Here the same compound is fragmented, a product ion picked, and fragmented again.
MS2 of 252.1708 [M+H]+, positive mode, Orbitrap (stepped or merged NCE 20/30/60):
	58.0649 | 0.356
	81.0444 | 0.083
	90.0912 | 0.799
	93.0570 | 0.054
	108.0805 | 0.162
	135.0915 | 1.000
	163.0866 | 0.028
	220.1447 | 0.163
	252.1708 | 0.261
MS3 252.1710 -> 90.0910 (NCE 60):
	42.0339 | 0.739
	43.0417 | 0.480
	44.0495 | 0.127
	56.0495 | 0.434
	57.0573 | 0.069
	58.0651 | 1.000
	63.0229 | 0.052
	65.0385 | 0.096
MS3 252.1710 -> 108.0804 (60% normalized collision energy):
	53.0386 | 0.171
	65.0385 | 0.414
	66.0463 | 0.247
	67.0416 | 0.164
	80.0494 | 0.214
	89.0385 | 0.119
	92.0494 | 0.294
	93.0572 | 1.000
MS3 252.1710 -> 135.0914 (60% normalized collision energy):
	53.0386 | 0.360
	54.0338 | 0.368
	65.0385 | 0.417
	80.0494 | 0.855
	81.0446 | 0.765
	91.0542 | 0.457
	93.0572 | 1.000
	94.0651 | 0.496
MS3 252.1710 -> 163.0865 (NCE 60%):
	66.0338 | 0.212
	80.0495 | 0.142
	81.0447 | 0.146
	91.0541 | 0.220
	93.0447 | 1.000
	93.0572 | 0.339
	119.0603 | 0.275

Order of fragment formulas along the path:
C13H22N3O2+ -(C9H10N2O)-> C4H12NO+
C13H22N3O2+ -(C6H12N2O2)-> C7H10N+
C13H22N3O2+ -(C5H11NO2)-> C8H11N2+
C13H22N3O2+ -(C4H11NO)-> C9H11N2O+
Formula	C13H21N3O2
Smiles	O=C(C1CC(C)Cc2cn[nH]c21)N(C)CCOC
